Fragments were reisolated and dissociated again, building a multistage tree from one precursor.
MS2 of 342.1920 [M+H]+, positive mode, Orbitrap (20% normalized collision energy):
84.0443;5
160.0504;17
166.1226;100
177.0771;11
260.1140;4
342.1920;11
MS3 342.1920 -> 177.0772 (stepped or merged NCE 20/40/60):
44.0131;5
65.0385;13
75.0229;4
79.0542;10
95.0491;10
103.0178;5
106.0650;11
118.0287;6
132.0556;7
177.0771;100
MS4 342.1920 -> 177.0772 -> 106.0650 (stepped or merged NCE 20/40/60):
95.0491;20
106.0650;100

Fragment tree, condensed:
C18H24N5O2+ -(C10H15NO)-> C8H9N4O+ -(CHN3O)-> C7H8N+
formula	C18H23N5O2
smiles	Cn1nnc2cc(C(=O)NC3CC(=O)N(C4CCCCC4)C3)ccc21
